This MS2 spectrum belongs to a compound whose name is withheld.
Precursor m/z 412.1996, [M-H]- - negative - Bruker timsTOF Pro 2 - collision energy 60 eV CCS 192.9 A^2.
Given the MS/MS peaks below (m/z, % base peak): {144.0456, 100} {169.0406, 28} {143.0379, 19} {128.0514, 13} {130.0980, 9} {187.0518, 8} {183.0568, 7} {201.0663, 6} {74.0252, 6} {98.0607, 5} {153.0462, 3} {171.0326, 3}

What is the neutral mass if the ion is [M-H]-? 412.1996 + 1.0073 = 413.2069 Da.
Candidates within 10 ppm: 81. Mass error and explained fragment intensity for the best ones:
C21H27N5O4 +1.4 ppm, 100%
C22H23N9 -1.9 ppm, 92%
C19H29F2N5OS +1.9 ppm, 100%
C15H28N9O3P +3.9 ppm, 100%
C19H24FN9O -4.6 ppm, 100%
Rather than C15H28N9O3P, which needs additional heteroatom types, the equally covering C21H27N5O4 is selected (+1.4 ppm, RDBE 11).
Fragments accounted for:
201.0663 C11H9N2O2-, loss of C10H17N3O2
187.0518 C10H7N2O2-, loss of C11H19N3O2
183.0568 C11H7N2O-, loss of C10H19N3O3
169.0406 C10H5N2O-, loss of C11H21N3O3
144.0456 C9H6NO-, loss of C12H20N4O3
130.0980 C5H12N3O-, loss of C16H14N2O3
128.0514 C9H6N-, loss of C12H20N4O4
98.0607 C5H8NO-, loss of C16H18N4O3
Which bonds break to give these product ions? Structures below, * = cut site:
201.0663 *CNC(=O)c1cnc2ccccc2c1O
187.0518 *NC(=O)c1cnc2ccccc2c1O
183.0568 *CNC(=O)c1cnc2ccccc2c1*
169.0406 *NC(=O)c1cnc2ccccc2c1*
Best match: 1-(3-{2-[(4-hydroxyquinolin-3-yl)formamido]acetamido}propyl)piperidine-3-carboxamide (C21H27N5O4), SMILES NC(=O)C1CCCN(CCCNC(=O)CNC(=O)c2cnc3ccccc3c2O)C1
